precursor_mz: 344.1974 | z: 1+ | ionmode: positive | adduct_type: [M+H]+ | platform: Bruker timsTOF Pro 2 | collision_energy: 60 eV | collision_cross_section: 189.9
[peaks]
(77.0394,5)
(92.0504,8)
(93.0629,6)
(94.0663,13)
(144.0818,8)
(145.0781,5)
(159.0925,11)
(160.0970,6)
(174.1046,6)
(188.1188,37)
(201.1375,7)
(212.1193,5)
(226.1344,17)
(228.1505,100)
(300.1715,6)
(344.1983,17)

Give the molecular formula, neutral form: C19H25N3O3
Formula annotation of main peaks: 228.1505 C14H18N3+; 226.1344 C14H16N3+; 188.1188 C11H14N3+; 159.0925 C10H11N2+; 94.0663 C6H8N+
Give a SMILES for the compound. O=C(O)C1CN(c2cc(C3CC3)nc(C3CC3)n2)CC1C1CCOC1
